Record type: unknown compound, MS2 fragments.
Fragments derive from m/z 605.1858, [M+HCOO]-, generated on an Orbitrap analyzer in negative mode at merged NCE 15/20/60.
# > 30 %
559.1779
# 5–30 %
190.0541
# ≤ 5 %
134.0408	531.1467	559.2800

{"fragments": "559.1779 C30H25F2N4O5-", "formula": "C30H26F2N4O5", "smiles": "CCOc1cn(-c2ccc(F)cc2C)nc1C(=O)Nc1ccc(Oc2ccnc3cc(OC)c(OC)cc23)c(F)c1"}
